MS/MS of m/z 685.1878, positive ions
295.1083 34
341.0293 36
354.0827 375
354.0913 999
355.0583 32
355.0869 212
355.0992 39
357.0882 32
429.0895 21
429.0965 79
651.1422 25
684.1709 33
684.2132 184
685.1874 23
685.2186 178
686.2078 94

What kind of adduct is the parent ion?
[2M+Na]+
Anyone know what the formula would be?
C16H17N3O3S
Instrument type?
Bruker timsTOF Pro 2
Collision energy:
20 eV
CCS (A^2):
240.4
